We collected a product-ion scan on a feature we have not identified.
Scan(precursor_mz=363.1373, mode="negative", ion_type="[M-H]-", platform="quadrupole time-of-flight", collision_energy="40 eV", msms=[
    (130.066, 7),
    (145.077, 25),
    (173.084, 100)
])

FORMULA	C19H17FN6O
SMILES	c1(Cc2cccc(F)c2)noc(Cn2nnc(Cc3ccc(C)cc3)n2)n1
